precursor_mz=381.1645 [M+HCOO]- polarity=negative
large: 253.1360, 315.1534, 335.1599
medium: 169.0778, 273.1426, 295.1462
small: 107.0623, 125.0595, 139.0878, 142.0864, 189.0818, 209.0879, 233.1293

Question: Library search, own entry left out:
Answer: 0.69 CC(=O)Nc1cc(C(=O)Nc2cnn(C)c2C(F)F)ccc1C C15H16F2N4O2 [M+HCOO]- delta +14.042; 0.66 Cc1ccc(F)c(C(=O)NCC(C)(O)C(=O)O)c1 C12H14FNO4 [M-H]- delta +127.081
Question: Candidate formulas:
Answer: C15H23F3N2O3 (+0.7 ppm), C13H25F5N2S (+1.3 ppm), C10H21FN8O4 (-2.0 ppm), C15H29ClN2O2S (+7.3 ppm), C17H30ClFOS (-8.0 ppm); 39 CHNOPSFCl formulas within 10 ppm
Question: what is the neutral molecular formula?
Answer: C15H23F3N2O3
Question: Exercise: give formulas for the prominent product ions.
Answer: 335.1599 C15H22F3N2O3-; 253.1360 C13H18FN2O2-; 169.0778 C8H10FN2O-
Question: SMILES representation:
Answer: CC(=O)NC1CCC(C(F)(F)F)N(C(=O)CC2CCOCC2)C1
Question: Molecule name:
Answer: N-{1-[2-(oxan-4-yl)acetyl]-6-(trifluoromethyl)piperidin-3-yl}acetamide
Question: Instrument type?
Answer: Bruker timsTOF Pro 2
Question: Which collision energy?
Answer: stepped 20/40/60 eV
Question: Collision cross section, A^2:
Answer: 182.1
